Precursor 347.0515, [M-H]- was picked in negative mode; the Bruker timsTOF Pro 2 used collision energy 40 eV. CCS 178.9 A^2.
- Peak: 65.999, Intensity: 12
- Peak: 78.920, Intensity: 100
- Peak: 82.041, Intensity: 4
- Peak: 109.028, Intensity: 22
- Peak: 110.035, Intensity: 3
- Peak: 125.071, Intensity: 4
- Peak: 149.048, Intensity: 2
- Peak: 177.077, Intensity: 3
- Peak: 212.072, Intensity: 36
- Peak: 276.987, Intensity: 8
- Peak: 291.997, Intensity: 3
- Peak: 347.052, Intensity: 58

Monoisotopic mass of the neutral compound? 348.0586. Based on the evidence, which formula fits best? C15H17BrN4O. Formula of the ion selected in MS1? C15H16BrN4O-. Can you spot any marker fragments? 78.920 = bromide. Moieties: amide, benzene ring, aryl bromide. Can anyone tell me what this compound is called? N-[(3-bromophenyl)methyl]-N-(cyclopropylmethyl)-5-methyl-2H-1,2,3-triazole-4-carboxamide. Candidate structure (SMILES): c1c(Br)cccc1CN(CC1CC1)C(=O)c1n[nH]nc1C.
